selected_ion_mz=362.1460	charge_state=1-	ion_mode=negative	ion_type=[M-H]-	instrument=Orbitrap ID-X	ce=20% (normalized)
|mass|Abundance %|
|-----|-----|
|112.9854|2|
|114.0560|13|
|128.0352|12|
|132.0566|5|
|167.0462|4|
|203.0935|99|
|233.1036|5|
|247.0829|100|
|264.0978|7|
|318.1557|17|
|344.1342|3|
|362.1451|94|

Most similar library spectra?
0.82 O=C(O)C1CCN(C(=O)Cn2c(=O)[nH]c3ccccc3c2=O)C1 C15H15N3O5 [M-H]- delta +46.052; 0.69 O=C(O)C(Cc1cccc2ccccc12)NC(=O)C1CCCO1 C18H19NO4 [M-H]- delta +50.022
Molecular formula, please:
C16H21N5O5
State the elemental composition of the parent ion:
C16H20N5O5-
Determine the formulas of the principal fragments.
318.1557 C15H20N5O3-; 264.0978 C12H14N3O4-; 247.0829 C11H11N4O3-; 233.1036 C11H13N4O2-; 203.0935 C10H11N4O-; 132.0566 C7H6N3-; 128.0352 C5H6NO3-; 114.0560 C5H8NO2-
Chemical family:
Polypeptides
Which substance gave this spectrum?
Pglu-his-pro
Proposed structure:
O=C1CCC(C(=O)NC(Cc2cnc[nH]2)C(=O)N2CCCC2C(=O)O)N1
